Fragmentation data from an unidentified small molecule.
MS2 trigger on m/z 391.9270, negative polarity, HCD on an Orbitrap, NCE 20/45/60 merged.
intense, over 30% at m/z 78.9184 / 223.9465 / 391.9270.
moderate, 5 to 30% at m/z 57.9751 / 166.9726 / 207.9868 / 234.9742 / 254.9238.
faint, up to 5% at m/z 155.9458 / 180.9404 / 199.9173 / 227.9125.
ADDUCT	[M-H]-
FORMULA	C15H9BrClN3OS
SMILES	O=C(Nc1nc(-c2ccc(Cl)cc2)cs1)c1cncc(Br)c1
